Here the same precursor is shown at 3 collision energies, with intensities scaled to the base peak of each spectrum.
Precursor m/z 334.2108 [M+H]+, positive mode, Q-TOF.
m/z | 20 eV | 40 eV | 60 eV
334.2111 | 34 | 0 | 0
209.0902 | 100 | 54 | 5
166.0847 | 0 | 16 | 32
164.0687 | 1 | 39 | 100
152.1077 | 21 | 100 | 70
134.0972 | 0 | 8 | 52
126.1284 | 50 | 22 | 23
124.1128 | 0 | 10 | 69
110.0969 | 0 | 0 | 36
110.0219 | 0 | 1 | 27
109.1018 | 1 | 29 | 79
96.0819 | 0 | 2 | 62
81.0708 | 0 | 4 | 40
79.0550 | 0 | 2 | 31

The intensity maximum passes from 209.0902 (C8H12F3N2O+) at low energy to 164.0687 (C7H9F3N+) at high energy.
Fragment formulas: 209.0902 C8H12F3N2O+, 166.0847 C7H11F3N+, 164.0687 C7H9F3N+, 152.1077 C9H14NO+, 126.1284 C8H16N+, 124.1128 C8H14N+, 110.0969 C7H12N+, 110.0219 C3H3F3N+. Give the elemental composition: C16H26F3N3O. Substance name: N-{[1-(2,2,2-trifluoroethyl)pyrrolidin-3-yl]methyl}-octahydro-1H-cyclopenta[b]pyridine-1-carboxamide. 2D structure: O=C(NCC1CCN(CC(F)(F)F)C1)N1CCCC2CCCC21.
